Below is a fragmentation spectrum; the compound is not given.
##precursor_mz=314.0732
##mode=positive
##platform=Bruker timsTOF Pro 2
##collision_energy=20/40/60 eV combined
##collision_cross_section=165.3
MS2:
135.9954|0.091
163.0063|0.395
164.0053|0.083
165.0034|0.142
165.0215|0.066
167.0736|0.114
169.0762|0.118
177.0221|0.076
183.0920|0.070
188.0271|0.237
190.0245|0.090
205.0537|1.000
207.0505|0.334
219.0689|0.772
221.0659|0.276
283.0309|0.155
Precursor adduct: [M+H]+. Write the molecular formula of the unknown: C13H16ClN3O2S. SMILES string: CNS(=O)(=O)CC1CCCN1c1ccc(Cl)cc1C#N.
